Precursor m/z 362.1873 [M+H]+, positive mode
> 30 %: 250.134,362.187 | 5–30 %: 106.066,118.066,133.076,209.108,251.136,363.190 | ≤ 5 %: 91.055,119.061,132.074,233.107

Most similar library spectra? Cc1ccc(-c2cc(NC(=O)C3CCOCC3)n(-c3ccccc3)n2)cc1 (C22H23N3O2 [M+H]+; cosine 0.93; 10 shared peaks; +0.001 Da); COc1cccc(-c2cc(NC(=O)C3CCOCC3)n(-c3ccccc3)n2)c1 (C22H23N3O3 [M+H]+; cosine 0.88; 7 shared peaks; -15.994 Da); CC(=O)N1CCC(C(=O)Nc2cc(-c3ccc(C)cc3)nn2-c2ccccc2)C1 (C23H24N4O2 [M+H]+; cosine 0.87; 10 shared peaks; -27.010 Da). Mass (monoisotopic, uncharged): 361.1790. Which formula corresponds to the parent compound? C22H23N3O2. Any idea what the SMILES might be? Cc1cccc(-c2cc(NC(=O)C3CCOCC3)n(-c3ccccc3)n2)c1. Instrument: Bruker timsTOF Pro 2. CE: 20/40/60 eV combined. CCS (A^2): 196.2.
